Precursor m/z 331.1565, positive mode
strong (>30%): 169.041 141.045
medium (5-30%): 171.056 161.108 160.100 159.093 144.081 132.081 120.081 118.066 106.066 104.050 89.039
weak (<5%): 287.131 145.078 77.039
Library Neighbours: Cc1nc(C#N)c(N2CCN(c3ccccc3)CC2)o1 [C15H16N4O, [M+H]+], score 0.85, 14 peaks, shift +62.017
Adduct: [M+H]+
Neutral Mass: 330.1481
Candidate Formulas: C17H19FN4O2 (+0.1 ppm), C20H18N4O (+3.5 ppm), C10H24FN4O5P (+7.2 ppm); 47 CHNOPSFCl formulas within 10 ppm
Formula: C20H18N4O
Fragments: 169.041 C10H5N2O+, 161.108 C10H13N2+, 160.100 C10H12N2+, 141.045 C9H5N2+, 104.050 C7H6N+
Smiles: N#Cc1nc(-c2ccccc2)oc1N1CCN(c2ccccc2)CC1
Instrument: Bruker timsTOF Pro 2
Collision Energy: 40 eV
Ccs: 186.6
